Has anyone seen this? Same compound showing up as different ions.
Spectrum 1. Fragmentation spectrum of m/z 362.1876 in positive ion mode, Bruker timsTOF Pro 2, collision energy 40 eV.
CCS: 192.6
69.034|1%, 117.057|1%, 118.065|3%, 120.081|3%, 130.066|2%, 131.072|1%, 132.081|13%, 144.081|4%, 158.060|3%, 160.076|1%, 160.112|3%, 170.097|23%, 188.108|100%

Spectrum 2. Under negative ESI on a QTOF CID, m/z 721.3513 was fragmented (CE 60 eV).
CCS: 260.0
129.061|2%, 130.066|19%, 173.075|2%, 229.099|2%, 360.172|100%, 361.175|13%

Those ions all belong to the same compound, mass 361.1803 from 362.1876 as [M+H]+, 361.1793 from 721.3513 as [2M-H]-.
FORMULA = C22H23N3O2
FRAGMENTS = from the [M+H]+ precursor, 188.108 C12H14NO+; 170.097 C12H12N+; 158.060 C10H8NO+; 144.081 C10H10N+; 132.081 C9H10N+
SMILES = Cc1ccc2[nH]c(C(=O)NC(C)c3cccc(N4CCCC4=O)c3)cc2c1
